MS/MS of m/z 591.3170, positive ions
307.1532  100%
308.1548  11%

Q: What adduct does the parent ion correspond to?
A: [2M+Na]+
Q: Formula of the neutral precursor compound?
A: C16H20N4O
Q: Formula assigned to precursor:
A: C32H40N8NaO2+
Q: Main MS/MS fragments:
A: 307.1532 C16H20N4NaO+
Q: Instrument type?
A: Bruker timsTOF Pro 2
Q: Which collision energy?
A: 60 eV
Q: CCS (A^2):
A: 250.1
